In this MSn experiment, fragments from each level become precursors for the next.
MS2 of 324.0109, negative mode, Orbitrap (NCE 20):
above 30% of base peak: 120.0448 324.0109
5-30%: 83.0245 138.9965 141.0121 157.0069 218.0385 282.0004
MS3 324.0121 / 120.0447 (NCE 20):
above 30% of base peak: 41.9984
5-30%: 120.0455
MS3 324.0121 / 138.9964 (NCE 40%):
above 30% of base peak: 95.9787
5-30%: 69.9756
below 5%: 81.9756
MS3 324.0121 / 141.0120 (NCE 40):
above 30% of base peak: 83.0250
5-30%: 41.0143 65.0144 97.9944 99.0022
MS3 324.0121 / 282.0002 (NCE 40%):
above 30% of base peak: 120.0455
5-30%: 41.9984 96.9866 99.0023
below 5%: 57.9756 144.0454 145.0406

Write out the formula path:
C12H10N3O4S2-, minus C5H4N2O3S2 gives C7H6NO-
C12H10N3O4S2-, minus C7H7NO3S gives C5H3N2OS-
C12H10N3O4S2-, minus C7H5NO3S gives C5H5N2OS-
C12H10N3O4S2-, minus C2H2O gives C10H8N3O3S2-
How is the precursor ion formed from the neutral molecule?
[M-H]-
Molecular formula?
C12H11N3O4S2
Annotated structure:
CC(=O)Nc1ncc(S(=O)(=O)NC(=O)c2ccccc2)s1
